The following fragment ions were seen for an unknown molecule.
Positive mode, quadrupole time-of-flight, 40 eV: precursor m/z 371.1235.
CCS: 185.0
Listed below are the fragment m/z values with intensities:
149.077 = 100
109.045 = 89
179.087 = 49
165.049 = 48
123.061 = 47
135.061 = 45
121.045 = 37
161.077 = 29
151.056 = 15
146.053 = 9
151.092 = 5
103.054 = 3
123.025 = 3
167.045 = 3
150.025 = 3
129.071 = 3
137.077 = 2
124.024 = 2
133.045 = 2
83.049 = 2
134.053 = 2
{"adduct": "[M+H]+", "neutral_mass": "370.1151", "precursor_ion": "C20H20FN2O2S+", "fragments": "179.087 C11H12FO+; 149.077 C10H10F+; 135.061 C9H8F+; 123.061 C8H8F+; 109.045 C7H6F+", "diagnostic_ions": "109.045 = fluorobenzyl", "formula": "C20H19FN2O2S", "smiles": "CN(C(=O)C1(c2ccc(F)cc2)CCOCC1)c1nc2ccccc2s1"}
